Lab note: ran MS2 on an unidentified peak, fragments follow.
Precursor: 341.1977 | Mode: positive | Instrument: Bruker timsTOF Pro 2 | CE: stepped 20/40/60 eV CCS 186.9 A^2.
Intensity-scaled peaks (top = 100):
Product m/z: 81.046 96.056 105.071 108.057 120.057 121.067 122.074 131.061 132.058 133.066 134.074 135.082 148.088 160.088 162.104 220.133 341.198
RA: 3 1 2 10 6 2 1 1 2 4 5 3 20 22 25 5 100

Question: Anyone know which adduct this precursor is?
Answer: [M+H]+
Question: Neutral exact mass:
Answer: 340.1899
Question: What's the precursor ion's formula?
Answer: C19H25N4O2+
Question: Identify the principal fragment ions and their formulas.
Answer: 162.104 C9H12N3+; 160.088 C9H10N3+; 148.088 C8H10N3+
Question: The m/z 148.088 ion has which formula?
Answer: C8H10N3+
Question: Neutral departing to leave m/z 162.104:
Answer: C10H13NO2
Question: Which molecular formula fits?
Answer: C19H24N4O2
Question: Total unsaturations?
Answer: 10
Question: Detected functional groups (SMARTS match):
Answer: amide, aniline nitrogen, benzene ring, pyrrolidine
Question: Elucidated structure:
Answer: N(CC1CCCN1c1cccnn1)C(=O)COc1c(C)cccc1C
